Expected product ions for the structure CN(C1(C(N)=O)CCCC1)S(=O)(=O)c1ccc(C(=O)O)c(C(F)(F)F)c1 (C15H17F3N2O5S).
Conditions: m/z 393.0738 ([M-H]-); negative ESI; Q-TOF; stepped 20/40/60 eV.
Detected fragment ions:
(141.103,10%) [C7H13N2O-];(144.019,37%) [C7H3F3-];(160.038,14%);(207.981,27%) [C7H3F3O2S-];(237.007,3%);(238.015,12%);(285.122,29%);(349.084,100%) [C14H16F3N2O3S-]
